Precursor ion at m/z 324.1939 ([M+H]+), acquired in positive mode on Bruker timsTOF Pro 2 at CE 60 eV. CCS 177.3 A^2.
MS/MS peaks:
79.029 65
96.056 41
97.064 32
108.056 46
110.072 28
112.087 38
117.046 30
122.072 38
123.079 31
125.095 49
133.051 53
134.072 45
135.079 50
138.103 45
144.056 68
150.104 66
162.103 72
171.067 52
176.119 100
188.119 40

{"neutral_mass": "323.1858", "precursor_ion": "C17H22N7+", "formula": "C17H21N7", "rdbe": "11", "smiles": "CC(C)c1n[nH]c(C2CN(c3nccnc3C#N)CC2C2CC2)n1"}
